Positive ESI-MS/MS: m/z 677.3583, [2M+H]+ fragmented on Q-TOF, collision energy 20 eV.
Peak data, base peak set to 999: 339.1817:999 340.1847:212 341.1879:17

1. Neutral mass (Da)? 338.1743
2. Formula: C19H22N4O2
3. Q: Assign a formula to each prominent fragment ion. 339.1817 C19H23N4O2+
